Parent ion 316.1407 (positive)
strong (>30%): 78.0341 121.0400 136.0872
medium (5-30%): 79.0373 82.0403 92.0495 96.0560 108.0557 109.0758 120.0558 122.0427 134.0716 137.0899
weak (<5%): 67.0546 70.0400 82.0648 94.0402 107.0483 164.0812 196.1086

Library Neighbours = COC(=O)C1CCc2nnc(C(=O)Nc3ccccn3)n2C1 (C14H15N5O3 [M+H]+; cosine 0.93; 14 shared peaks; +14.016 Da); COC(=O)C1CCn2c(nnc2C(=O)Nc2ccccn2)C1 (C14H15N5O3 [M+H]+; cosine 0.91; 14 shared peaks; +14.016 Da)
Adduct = [M+H]+
Formula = C15H17N5O3
Fragments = 136.0872 C7H10N3+, 134.0716 C7H8N3+, 121.0400 C6H5N2O+, 120.0558 C6H6N3+, 108.0557 C5H6N3+, 96.0560 C4H6N3+, 82.0403 C3H4N3+, 78.0341 C5H4N+
Groups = ester; amide; methoxy; pyridine
Smiles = COC(=O)C1CCc2nnc(C(=O)Nc3ccccn3)n2CC1
Instrument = Bruker timsTOF Pro 2
Collision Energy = 60 eV
Ccs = 172.1
